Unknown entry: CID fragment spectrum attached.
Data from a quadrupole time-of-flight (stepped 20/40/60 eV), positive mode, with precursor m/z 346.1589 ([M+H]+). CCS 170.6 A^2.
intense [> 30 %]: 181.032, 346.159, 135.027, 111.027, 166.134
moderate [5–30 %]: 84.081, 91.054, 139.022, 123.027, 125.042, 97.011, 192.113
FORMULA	C18H23N3O2S
GROUPS	amide, piperidine, thiophene, pyrazole
SMILES	c1cc2c(s1)C(CC(=O)N1CCCC(n3cc(C)cn3)C1)OCC2
